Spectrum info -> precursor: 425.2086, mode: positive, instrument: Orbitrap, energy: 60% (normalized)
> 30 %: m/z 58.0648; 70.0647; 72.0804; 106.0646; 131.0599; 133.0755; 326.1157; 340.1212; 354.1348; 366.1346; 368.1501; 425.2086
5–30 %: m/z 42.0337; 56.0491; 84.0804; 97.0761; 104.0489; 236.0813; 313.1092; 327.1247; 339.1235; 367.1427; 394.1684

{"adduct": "[M+H]+", "candidate_formulas": "C25H24N6O (+0.4 ppm), C19H29ClF4N4 (-0.9 ppm), C16H30ClF5N4O (-3.6 ppm), C13H28N8O8 (-4.0 ppm); 63 CHNOPSFCl formulas within 5 ppm", "formula": "C25H24N6O", "fragments": "368.1501 C22H18N5O+; 354.1348 C21H16N5O+; 58.0648 C3H8N+", "rdbe": "17", "class": "Phenylbenzimidazoles", "smiles": "CN1CCN(c2ccc3nc(-c4ccc5nc(-c6ccc(O)cc6)[nH]c5c4)[nH]c3c2)CC1", "name": "Pibenzimol"}
